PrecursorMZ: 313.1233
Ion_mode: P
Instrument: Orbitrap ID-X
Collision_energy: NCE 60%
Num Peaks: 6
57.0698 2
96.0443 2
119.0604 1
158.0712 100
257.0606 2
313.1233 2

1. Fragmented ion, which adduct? [M+H]+
2. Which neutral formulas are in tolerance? C15H16N6S (+1.0 ppm), C10H20N2O9 (-2.7 ppm), C16H18F2O4 (-4.1 ppm); 25 CHNOPSFCl formulas within 5 ppm
3. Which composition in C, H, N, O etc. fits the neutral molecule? C15H16N6S
4. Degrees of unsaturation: 11
5. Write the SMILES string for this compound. n1nc(-c2c(C)nc3ccccn23)n2nc(C(C)(C)C)sc12
